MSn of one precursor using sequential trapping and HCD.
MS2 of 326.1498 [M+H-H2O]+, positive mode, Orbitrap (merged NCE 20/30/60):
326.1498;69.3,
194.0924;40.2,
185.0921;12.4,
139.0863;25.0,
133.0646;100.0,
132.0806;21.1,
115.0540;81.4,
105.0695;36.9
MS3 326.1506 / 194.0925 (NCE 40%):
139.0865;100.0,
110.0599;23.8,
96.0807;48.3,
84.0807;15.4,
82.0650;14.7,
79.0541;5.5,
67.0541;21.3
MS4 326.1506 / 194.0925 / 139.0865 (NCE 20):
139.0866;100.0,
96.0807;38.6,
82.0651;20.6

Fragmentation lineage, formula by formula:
C18H20N3O3+, minus C9H8O gives C9H12N3O2+, minus C2HNO gives C7H11N2O+
Formula: C18H21N3O4
Smiles: O=C(CN1C(=O)NC2(CCCC2)C1=O)NC1c2ccccc2CC1O
